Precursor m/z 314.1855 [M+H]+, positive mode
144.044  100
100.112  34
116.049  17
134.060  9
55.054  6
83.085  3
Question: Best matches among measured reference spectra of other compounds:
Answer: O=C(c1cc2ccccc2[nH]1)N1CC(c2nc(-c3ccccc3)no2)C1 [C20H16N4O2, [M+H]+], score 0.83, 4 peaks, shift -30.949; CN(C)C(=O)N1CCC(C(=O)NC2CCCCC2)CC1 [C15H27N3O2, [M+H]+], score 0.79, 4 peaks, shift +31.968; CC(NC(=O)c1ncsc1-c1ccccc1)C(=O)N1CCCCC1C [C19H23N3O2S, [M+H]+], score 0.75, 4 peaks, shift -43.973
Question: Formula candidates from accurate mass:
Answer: C13H24ClN7 (+0.2 ppm), C8H21F2N9O2 (-1.3 ppm), C18H23N3O2 (-2.6 ppm); 12 CHNOPSFCl formulas within 5 ppm
Question: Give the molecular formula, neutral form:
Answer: C18H23N3O2
Question: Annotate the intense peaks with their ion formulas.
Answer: 144.044 C9H6NO+; 134.060 C8H8NO+; 116.049 C8H6N+; 100.112 C6H14N+; 83.085 C6H11+; 55.054 C4H7+
Question: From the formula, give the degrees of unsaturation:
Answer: 9
Question: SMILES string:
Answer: CC(NC(=O)c1cc2ccccn2c1)C(=O)N1CCCCC1C
Question: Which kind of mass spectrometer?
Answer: Orbitrap ID-X
Question: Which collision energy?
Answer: 60% (normalized)
